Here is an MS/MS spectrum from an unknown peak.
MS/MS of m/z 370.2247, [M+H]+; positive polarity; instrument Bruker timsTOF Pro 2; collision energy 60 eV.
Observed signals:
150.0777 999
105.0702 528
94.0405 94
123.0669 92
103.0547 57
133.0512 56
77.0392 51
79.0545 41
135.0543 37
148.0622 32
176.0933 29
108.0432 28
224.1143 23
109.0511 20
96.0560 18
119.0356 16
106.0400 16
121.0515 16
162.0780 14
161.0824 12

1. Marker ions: 77.0392 = phenyl
2. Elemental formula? C20H27N5O2
3. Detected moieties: alcohol; aniline nitrogen; benzene ring; imidazole; pyrimidine
4. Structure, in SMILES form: CCC(Cc1ccc(C)cc1)N(C)c1ncnc2c1ncn2C(CO)CO
